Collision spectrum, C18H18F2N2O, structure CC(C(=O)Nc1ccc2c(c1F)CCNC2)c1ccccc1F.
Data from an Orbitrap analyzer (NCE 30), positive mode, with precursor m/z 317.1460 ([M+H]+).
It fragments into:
(123.0604,1000) (147.0916,626) (317.1459,426) (138.0713,423) (288.1194,409) (157.0760,222) (279.1293,115) (167.0978,107) (220.0428,65) (177.0824,63) (297.1398,60) (150.0714,46) (175.0866,43) (299.1352,30) (132.0681,22) (131.0728,20)
